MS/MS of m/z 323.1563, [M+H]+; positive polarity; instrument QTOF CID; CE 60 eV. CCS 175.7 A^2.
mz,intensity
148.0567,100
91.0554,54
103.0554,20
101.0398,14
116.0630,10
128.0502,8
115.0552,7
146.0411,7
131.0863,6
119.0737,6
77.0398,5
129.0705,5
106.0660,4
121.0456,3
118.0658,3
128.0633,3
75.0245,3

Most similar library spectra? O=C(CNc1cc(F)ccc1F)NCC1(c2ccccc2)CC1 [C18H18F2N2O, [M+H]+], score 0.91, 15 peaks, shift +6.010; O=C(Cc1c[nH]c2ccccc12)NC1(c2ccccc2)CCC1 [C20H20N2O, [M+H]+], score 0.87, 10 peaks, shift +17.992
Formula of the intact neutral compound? C20H19FN2O
Give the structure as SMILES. O=C(Cc1c[nH]c2ccc(F)cc12)NCC1(c2ccccc2)CC1
What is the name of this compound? 2-(5-fluoro-1H-indol-3-yl)-N-[(1-phenylcyclopropyl)methyl]acetamide
